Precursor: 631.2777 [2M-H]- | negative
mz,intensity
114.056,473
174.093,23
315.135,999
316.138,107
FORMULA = C17H20N2O4
PRECURSOR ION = C34H39N4O8-
GROUPS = carboxylic acid; amide; lactam; benzene ring; pyrrolidine
NAME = 1-[1-(4-methylphenyl)-2-oxopyrrolidine-3-carbonyl]pyrrolidine-3-carboxylic acid
SMILES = C1C(C(=O)O)CCN1C(=O)C1CCN(c2ccc(C)cc2)C1=O
INSTRUMENT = Bruker timsTOF Pro 2
COLLISION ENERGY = stepped 20/40/60 eV
CCS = 247.0
